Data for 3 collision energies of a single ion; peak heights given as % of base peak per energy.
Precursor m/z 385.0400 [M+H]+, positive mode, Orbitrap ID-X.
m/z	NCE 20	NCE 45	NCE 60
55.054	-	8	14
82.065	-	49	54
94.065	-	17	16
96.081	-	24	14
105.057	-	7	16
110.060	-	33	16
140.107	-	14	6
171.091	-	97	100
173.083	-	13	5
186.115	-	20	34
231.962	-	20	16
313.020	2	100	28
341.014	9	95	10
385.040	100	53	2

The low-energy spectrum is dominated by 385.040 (C15H18IN2O2+), the high-energy spectrum by 171.091 (C11H11N2+).
Formula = C15H17IN2O2
Smiles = O=C1C(N2CCOCC2)=CCCN1c1ccc(I)cc1
Name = 1-(4-Iodophenyl)-3-morpholino-5,6-dihydropyridin-2(1H)-one
